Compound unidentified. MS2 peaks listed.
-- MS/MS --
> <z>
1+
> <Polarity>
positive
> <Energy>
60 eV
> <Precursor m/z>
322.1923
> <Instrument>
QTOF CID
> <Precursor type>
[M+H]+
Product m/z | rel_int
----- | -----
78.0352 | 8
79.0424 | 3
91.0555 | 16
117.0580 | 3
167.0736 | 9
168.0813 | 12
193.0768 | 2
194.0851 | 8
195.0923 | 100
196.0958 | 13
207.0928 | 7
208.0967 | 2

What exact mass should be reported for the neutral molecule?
321.1841
Calculated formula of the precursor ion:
C20H24N3O+
MS2 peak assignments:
195.0923 C13H11N2+; 194.0851 C13H10N2+; 78.0352 C5H4N+
Deduce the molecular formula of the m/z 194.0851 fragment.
C13H10N2+
The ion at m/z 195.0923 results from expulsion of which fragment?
C7H13NO
Molecular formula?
C20H23N3O
Rings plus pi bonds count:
11
Substructures:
methoxy, secondary amine, benzene ring, pyridine, imidazole
Canonical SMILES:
COCC(NCc1c(-c2ccccc2)nc2ccccn12)C1CC1
